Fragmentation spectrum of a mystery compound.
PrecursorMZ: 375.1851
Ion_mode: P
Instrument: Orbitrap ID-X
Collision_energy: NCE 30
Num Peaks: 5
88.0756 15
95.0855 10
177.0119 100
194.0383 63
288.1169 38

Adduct [M+H]+ -> M = 375.1851 - 1.0073 = 374.1778 Da
Taking C19H26N4O2S from the 39 candidates at 5 ppm (+0.5 ppm error, RDBE 9).
Fragment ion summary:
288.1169 C15H18N3OS+, loss of morpholine (C4H9NO)
194.0383 C8H8N3OS+, loss of C11H19NO
177.0119 C8H5N2OS+, loss of C11H22N2O
95.0855 C7H11+, loss of C12H16N4O2S
88.0756 C4H10NO+, loss of C15H17N3OS
Annotated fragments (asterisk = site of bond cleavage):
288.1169 *C1(C(C)NC(=O)c2ccc(-c3ccn[nH]3)s2)CCCC1
194.0383 *NC(=O)c1ccc(-c2ccn[nH]2)s1
177.0119 *C(=O)c1ccc(-c2ccn[nH]2)s1
95.0855 *C(C)C1(*)CCCC1
Structure: CC(NC(=O)c1ccc(-c2ccn[nH]2)s1)C1(N2CCOCC2)CCCC1 (C19H26N4O2S).
